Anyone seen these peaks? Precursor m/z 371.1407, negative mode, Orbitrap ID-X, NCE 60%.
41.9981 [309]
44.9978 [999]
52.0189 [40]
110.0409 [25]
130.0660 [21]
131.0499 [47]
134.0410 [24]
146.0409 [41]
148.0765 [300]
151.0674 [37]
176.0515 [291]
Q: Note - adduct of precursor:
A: [M+HCOO]-
Q: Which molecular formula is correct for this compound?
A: C19H19FN2O2
Q: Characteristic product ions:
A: 41.9981 = cyanate
Q: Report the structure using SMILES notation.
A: O=C(CCc1ccccc1)NC1CC(=O)N(c2ccc(F)cc2)C1
Q: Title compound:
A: N-[1-(4-fluorophenyl)-5-oxopyrrolidin-3-yl]-3-phenylpropanamide
